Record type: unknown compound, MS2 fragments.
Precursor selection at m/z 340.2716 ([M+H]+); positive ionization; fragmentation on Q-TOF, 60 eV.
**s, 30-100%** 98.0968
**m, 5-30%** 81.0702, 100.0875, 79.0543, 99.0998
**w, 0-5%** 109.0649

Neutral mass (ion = [M+H]+): 340.2716 - 1.0073 = 339.2643 Da.
Formula: C17H33N5O2, +2.6 ppm, RDBE 4 (one of 6 candidates at 10 ppm).
Can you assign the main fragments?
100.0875 C4H10N3+, loss of C13H24N2O2
98.0968 C6H12N+, loss of C11H22N4O2
81.0702 C6H9+, loss of C11H25N5O2
79.0543 C6H7+, loss of C11H27N5O2
Top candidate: 1-amino-N-{1-amino-3-[(1-aminocyclohexyl)formamido]propan-2-yl}cyclohexane-1-carboxamide, C17H33N5O2, SMILES NCC(CNC(=O)C1(N)CCCCC1)NC(=O)C1(N)CCCCC1
